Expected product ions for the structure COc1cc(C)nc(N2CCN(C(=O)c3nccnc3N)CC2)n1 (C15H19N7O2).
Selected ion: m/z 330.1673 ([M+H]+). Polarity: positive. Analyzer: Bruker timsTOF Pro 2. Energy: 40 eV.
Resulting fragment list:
m/z: 94.0404 109.0767 121.0518 122.0355 123.0556 140.0823 151.0747 165.0776 166.0981 191.0935 192.1139 209.1406
Abund: 48 3 12 16 4 6 3 26 100 3 4 28
Collision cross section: 173.2
